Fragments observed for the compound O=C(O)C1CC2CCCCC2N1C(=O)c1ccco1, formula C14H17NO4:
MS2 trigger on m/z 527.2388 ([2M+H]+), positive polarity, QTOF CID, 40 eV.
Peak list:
95.0148 ... 0.11 C5H3O2+ / 107.0851 ... 0.07 C8H11+ / 112.0397 ... 0.19 C5H6NO2+ / 124.1145 ... 0.08 / 168.0992 ... 0.09 / 218.1173 ... 1.00 C13H16NO2+ / 264.1268 ... 0.51
Collision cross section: 223.1
